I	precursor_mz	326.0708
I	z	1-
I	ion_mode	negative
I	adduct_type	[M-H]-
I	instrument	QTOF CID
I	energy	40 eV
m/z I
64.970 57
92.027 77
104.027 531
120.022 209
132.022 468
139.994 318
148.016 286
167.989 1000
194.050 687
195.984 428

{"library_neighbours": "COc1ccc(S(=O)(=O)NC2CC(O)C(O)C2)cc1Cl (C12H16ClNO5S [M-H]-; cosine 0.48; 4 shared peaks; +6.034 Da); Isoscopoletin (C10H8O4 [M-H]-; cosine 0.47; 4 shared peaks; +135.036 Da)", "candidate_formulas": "C10H13F4N5OS (+1.2 ppm), C14H17NO6S (+1.3 ppm), C12H19F2NO3S2 (+1.9 ppm), C12H16F3NO4S (+8.8 ppm); 72 CHNOPSFCl formulas within 10 ppm", "formula": "C14H17NO6S", "fragments": "194.050 C6H12NO4S-; 167.989 C7H4O3S-; 139.994 C6H4O2S-; 132.022 C8H4O2-; 120.022 C7H4O2-; 104.027 C7H4O-; 92.027 C6H4O-; 64.970 HO2S-", "smiles": "S(=O)(=O)(c1ccc2c(c1)C(=O)OC2)N1CCOC(COC)C1"}
